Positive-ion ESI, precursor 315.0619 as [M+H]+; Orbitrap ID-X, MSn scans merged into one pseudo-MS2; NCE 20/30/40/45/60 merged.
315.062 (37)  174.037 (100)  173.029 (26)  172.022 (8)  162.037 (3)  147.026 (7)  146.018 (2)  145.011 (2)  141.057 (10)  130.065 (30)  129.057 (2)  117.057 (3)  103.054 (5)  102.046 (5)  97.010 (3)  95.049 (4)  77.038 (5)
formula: C16H14N2OS2
groups: amide, pyridine, thiophene
smiles: O=C(Cc1cccs1)NCc1cccnc1-c1ccsc1
